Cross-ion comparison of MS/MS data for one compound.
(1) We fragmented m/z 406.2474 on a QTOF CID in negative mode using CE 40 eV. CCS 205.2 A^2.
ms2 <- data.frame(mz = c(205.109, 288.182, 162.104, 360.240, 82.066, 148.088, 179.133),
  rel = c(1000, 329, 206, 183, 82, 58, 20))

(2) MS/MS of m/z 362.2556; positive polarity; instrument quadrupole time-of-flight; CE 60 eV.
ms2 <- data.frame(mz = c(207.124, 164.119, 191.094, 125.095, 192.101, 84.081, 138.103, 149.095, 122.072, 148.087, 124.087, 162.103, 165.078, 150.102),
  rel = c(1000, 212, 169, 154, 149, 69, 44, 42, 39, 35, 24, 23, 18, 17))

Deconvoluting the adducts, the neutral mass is 361.2492 from 406.2474 as [M+HCOO]-, 361.2483 from 362.2556 as [M+H]+.
Formula: C19H31N5O2
Fragments: from the [M+H]+ precursor, 207.124 C10H15N4O+; 192.101 C11H14NO2+; 191.094 C9H11N4O+; 164.119 C9H14N3+; 125.095 C8H13O+
Smiles: C1(NC(=O)N2CCCC(OC3CCC3)C2)CCc2nnc(C(C)C)n2C1
